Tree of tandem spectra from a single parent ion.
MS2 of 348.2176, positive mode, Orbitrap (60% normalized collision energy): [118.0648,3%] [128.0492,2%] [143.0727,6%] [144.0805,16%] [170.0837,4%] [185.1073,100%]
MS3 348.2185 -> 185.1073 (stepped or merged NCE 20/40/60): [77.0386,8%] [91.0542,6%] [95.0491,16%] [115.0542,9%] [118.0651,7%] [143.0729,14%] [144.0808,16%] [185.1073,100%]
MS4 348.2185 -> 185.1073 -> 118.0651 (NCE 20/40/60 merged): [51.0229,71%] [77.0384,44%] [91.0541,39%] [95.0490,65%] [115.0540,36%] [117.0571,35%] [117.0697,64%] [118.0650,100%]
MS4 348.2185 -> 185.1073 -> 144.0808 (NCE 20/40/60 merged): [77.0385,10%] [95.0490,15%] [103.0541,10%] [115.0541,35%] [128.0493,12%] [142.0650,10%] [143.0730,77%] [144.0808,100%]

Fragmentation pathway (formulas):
C21H26N5+ -(C9H13N3)-> C12H13N2+ -(C4H5N)-> C8H8N+
C21H26N5+ -(C9H13N3)-> C12H13N2+ -(C2H3N)-> C10H10N+
Ionized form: [M+H]+
State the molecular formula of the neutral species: C21H25N5
Which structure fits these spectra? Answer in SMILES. Cc1nn(-c2ccccc2)c(C)c1CN1CCN(c2ccccn2)CC1
Best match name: 1-[(3,5-DIMETHYL-1-PHENYL-1H-PYRAZOL-4-YL)METHYL]-4-(PYRIDIN-2-YL)PIPERAZINE
